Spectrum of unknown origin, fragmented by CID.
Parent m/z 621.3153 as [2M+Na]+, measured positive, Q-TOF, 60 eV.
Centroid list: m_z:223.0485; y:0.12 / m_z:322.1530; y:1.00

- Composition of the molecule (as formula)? C17H21N3O2
- Annotation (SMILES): CC(C)C1CCN1C(=O)NCc1coc(-c2ccccc2)n1
